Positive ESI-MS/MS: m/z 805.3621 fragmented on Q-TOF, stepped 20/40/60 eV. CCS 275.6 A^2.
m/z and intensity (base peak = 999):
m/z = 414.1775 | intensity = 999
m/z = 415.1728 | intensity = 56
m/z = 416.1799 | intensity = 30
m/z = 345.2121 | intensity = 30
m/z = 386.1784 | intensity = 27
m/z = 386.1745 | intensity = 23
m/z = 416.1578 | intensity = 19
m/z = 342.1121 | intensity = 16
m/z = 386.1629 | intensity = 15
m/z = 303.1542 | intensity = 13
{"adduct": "[2M+Na]+", "neutral_mass": "391.1869", "formula": "C19H21N9O", "precursor_ion": "C38H42N18NaO2+"}
